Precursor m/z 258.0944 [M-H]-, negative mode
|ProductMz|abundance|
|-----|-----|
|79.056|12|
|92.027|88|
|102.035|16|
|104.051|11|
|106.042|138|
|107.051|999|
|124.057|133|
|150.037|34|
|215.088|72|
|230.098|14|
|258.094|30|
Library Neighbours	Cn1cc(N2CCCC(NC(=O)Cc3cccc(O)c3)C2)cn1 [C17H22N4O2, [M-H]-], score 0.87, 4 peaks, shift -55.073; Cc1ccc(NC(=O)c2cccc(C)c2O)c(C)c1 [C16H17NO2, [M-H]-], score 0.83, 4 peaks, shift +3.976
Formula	C15H14FNO2
Smiles	Cc1cc(O)cc(C(=O)Nc2ccc(C)c(F)c2)c1
Instrument	Bruker timsTOF Pro 2
Collision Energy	40 eV
